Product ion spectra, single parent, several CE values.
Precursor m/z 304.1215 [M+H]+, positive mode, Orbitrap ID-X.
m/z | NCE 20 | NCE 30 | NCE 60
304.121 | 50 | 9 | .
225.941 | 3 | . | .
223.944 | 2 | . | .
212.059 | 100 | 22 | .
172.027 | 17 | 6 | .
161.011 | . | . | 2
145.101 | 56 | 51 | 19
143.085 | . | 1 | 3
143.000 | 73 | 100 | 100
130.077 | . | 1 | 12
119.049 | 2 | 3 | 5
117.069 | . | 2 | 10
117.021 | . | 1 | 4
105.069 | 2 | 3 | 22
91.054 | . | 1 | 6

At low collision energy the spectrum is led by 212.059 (C9H11ClN3O+); at high energy, 143.000 (C5H4ClN2O+) takes over.
{"formula": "C16H18ClN3O", "smiles": "Cc1ccccc1C1CCCN1C(=O)c1c(Cl)cnn1C", "name": "4-CHLORO-1-METHYL-5-[2-(2-METHYLPHENYL)PYRROLIDINE-1-CARBONYL]-1H-PYRAZOLE"}
